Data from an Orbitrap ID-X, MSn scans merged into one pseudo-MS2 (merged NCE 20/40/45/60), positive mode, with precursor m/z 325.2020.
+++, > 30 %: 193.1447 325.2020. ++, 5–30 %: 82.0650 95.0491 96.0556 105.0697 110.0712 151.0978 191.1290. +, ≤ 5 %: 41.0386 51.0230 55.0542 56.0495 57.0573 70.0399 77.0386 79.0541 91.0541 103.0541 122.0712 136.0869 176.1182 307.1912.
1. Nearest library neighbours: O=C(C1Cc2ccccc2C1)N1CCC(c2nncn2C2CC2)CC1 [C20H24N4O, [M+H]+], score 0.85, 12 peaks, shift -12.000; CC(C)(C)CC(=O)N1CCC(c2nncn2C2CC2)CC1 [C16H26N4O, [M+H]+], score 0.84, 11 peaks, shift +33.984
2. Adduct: [M+H]+
3. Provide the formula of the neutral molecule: C19H24N4O
4. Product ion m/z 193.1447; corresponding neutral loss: C9H8O
5. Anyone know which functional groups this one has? amide; benzene ring; piperidine
6. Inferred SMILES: C1CC1n1cnnc1C1CCN(C(=O)CCc2ccccc2)CC1
7. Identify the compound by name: 1-[4-(4-cyclopropyl-4H-1,2,4-triazol-3-yl)piperidin-1-yl]-3-phenylpropan-1-one
